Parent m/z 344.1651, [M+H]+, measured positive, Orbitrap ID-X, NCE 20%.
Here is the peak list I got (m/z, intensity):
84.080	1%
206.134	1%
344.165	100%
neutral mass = 343.1584
formula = C20H22FNO3
name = N-Methylparoxetine
smiles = CN1CCC(c2ccc(F)cc2)C(COc2ccc3c(c2)OCO3)C1
